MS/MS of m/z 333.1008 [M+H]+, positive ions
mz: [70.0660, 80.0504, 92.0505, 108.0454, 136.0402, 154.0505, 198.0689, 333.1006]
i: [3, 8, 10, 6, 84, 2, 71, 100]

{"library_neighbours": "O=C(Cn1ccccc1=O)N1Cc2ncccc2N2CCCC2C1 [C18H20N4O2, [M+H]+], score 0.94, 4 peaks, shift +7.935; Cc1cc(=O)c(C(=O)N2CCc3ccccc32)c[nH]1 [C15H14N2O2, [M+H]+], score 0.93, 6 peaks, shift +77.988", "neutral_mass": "332.0928", "formula": "C17H17ClN2O3", "diagnostic_ions": "70.0660 = pyrrolinium (proline/pyrrolidine immonium)", "groups": "amide, benzene ring, pyridine, pyrrolidine, aryl chloride", "name": "5-[3-(3-chlorophenoxy)pyrrolidine-1-carbonyl]-2-methyl-1,4-dihydropyridin-4-one", "smiles": "Cc1cc(=O)c(C(=O)N2CCC(Oc3cccc(Cl)c3)C2)c[nH]1", "instrument": "Bruker timsTOF Pro 2", "collision_energy": "20/40/60 eV combined", "ccs": "176.9"}
